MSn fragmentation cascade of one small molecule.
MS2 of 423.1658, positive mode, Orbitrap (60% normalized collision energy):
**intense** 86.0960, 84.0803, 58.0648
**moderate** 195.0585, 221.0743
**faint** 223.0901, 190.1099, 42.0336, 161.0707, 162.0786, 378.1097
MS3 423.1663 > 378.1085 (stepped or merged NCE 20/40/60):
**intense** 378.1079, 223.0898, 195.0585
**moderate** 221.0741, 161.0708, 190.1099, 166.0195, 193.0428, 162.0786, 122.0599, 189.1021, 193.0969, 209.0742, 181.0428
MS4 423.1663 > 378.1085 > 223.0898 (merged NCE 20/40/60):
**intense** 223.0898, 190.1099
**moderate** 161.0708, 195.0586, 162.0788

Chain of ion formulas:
C20H25F2N4O2S+ -(C2H7N)-> C18H18F2N3O2S+ -(C7H3F2NO)-> C11H15N2OS+
Precursor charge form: [M+H]+. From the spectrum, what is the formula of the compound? C20H24F2N4O2S. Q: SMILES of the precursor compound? CN(C)CCCn1c2c(c(SCC(=O)Nc3ccc(F)cc3F)nc1=O)CCC2.
